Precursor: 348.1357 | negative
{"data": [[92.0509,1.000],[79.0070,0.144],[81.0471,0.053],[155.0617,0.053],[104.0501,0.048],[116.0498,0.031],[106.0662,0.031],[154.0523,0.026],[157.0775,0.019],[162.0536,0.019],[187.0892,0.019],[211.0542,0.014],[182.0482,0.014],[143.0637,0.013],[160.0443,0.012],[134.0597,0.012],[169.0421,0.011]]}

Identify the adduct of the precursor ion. [M-H]-
Anyone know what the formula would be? C20H19N3O3
Label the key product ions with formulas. 155.0617 C10H7N2-, 116.0498 C8H6N-, 106.0662 C7H8N-, 104.0501 C7H6N-, 92.0509 C6H6N-, 81.0471 C4H5N2-
Structure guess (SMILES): COCc1c(C(=O)Nc2ccc3c(c2)COC3)cnn1-c1ccccc1
Q: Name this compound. N-(1,3-dihydro-2-benzofuran-5-yl)-5-(methoxymethyl)-1-phenyl-1H-pyrazole-4-carboxamide
Which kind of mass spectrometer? Bruker timsTOF Pro 2
CE: 60 eV
Collision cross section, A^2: 192.2
